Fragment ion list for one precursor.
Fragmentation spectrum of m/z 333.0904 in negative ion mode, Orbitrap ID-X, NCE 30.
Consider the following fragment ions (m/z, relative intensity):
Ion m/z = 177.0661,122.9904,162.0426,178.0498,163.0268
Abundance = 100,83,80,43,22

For [M-H]- the neutral molecule weighs 333.0904 + 1.0073 = 334.0977.
Considering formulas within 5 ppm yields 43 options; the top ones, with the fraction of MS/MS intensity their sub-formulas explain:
C10H19N6O3PS -0.1 ppm, 100%
C9H15FN8O3S +1.5 ppm, 100%
C16H18N2O4S -3.1 ppm, 100%
Rather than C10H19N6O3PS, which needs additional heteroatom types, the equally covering C16H18N2O4S is selected (-3.1 ppm, RDBE 9).
Main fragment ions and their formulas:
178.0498 C9H8NO3-, loss of C7H9NOS
177.0661 C9H9N2O2-, loss of C7H8O2S
122.9904 C6H3OS-, loss of C10H14N2O3
Pieces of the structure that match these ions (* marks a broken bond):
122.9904 *C(=O)Cc1cccs1
Pretty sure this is COc1cc(OC)c(OC)cc1C=NNC(=O)Cc1cccs1 - formula checks out as C16H18N2O4S.
